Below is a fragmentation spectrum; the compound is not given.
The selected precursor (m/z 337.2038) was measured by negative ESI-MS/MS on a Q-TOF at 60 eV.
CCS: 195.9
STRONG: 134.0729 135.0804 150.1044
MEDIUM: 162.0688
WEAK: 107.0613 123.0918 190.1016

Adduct [M-H]- -> M = 337.2038 + 1.0073 = 338.2111 Da
formula_candidates=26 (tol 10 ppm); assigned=C20H26N4O; error=+1.2 ppm; rdbe=10
Fragment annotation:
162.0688 C8H8N3O-, loss of C12H17N
150.1044 C8H12N3-, loss of C12H13NO
134.0729 C7H8N3-, loss of C13H17NO
Possible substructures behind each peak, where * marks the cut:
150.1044 *Nc1cnc(C(C)(C)C)nc1
Record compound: 1-benzyl-N-(2-tert-butylpyrimidin-5-yl)pyrrolidine-2-carboxamide [C20H26N4O] CC(C)(C)c1ncc(NC(=O)C2CCCN2Cc2ccccc2)cn1
